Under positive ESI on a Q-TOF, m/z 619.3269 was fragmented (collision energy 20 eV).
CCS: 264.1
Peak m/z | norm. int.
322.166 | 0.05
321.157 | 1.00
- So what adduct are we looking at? [2M+Na]+
- Molecular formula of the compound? C18H22N2O2
- Assign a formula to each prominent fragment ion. 321.157 C18H22N2NaO2+
- RDB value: 9
